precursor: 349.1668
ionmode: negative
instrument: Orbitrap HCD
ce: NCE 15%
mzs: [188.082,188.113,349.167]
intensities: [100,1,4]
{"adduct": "[M-H]-", "formula": "C20H22N4O2", "fragments": "188.082 C10H10N3O-", "smiles": "Cc1cccc(CCNC(=O)N(C)Cc2nc3ccccc3c(=O)[nH]2)c1"}
